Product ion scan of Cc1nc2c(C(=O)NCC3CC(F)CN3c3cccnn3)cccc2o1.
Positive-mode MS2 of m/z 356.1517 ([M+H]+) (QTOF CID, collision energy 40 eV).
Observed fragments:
mz,intensity,formula
132.0477,9,
160.0398,100,C9H6NO2+
160.0877,31,
180.0937,69,C9H11FN3+
